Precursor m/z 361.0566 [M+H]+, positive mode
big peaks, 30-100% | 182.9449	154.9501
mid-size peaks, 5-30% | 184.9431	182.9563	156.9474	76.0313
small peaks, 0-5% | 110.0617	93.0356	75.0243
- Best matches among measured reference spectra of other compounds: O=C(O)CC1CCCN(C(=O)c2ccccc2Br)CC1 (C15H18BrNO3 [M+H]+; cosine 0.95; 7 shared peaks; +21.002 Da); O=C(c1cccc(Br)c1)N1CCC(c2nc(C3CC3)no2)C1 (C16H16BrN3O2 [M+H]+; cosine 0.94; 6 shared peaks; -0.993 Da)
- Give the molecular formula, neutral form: C17H17BrN2O2
- SMILES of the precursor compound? CC(C)C(=O)Nc1cccc(NC(=O)c2ccccc2Br)c1
- MS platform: Bruker timsTOF Pro 2
- Collision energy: 60 eV
- CCS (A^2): 184.1
